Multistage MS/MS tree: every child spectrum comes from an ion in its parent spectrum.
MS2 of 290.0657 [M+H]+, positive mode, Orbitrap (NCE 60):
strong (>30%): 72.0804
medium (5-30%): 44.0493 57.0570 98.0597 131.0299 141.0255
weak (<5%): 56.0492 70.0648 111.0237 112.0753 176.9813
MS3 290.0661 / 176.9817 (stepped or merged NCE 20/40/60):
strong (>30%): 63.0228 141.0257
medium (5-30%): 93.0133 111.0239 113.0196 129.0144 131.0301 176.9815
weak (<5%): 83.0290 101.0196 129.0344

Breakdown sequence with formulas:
C12H14F2NO3S+, minus C6H11NO gives C6H3F2O2S+
Q: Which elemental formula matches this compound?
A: C12H13F2NO3S
Q: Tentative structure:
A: CN(C(=O)CS(=O)(=O)c1cc(F)ccc1F)C1CC1
